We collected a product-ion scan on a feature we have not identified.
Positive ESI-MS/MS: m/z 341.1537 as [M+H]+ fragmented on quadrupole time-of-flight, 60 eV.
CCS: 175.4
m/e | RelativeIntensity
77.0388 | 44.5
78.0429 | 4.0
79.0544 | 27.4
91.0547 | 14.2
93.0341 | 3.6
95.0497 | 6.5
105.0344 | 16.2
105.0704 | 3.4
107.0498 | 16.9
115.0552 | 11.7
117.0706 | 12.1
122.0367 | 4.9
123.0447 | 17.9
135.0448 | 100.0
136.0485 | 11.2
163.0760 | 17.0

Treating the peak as [M+H]+ leaves a neutral of 341.1537 - 1.0073 = 340.1464 Da.
Exam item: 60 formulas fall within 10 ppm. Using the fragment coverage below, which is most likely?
C14H18F2N6O2 +1.5 ppm, 100%
C17H20N6S -1.7 ppm, 99%
C16H24N2O4S +2.2 ppm, 100%
Coverage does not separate C16H24N2O4S from C14H18F2N6O2; the formula is C16H24N2O4S (+2.2 ppm, RDBE 6).
Main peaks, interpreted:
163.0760 C10H11O2+, loss of C6H14N2O2S
135.0448 C8H7O2+, loss of C8H18N2O2S
123.0447 C7H7O2+, loss of C9H18N2O2S
107.0498 C7H7O+, loss of C9H18N2O3S
105.0344 C7H5O+, loss of C9H20N2O3S
79.0544 C6H7+, loss of C10H18N2O4S
77.0388 C6H5+, loss of C10H20N2O4S; phenyl
Portions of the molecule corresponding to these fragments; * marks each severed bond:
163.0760 *Cc1cccc2c1OCCCO2
This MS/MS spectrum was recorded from CS(=O)(=O)N1CCCC(NCc2cccc3c2OCCCO3)C1, which has the formula C16H24N2O4S.
